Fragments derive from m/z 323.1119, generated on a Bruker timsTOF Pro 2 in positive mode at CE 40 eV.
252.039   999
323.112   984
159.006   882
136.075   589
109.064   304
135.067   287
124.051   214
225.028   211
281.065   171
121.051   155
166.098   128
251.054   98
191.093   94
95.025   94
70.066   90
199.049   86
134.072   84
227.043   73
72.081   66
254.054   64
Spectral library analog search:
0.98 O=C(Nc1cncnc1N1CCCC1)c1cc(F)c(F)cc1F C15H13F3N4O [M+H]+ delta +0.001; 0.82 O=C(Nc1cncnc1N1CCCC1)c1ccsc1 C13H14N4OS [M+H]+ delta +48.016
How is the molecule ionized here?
[M+H]+
So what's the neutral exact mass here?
322.1041
Candidate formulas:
C9H21ClF2N4O2S (+1.4 ppm), C15H13F3N4O (+1.5 ppm), C11H18F4O6 (+2.1 ppm), C12H17F3N4OS (-9.0 ppm); 66 CHNOPSFCl formulas within 10 ppm
Best-fit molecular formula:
C15H13F3N4O
Identify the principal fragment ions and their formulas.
252.039 C11H5F3N3O+; 159.006 C7H2F3O+; 135.067 C6H7N4+
2D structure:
O=C(Nc1cncnc1N1CCCC1)c1ccc(F)c(F)c1F
Identify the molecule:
2,3,4-trifluoro-N-[4-(pyrrolidin-1-yl)pyrimidin-5-yl]benzamide
